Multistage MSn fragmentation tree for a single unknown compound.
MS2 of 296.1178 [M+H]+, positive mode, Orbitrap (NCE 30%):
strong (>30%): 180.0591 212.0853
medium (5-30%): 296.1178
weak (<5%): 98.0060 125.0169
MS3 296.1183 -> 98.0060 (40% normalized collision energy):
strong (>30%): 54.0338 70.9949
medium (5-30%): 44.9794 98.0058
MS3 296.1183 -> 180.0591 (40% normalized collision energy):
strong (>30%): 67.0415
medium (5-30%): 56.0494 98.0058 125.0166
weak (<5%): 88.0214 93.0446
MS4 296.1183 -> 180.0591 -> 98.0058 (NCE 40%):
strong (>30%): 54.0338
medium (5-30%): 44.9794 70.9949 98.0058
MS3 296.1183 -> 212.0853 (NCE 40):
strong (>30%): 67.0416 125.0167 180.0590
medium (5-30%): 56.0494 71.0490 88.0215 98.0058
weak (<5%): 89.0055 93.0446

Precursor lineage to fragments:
C12H18N5O2S+ -(C8H14N4O2)-> C4H4NS+
C12H18N5O2S+ -(C4H8N2O2)-> C8H10N3S+ -(C4H6N2)-> C4H4NS+
C12H18N5O2S+ -(C3H4N2O)-> C9H14N3OS+
Formula: C12H17N5O2S
Smiles: CCc1nsc(N2CC(OC)CC2c2nnc(C)o2)n1
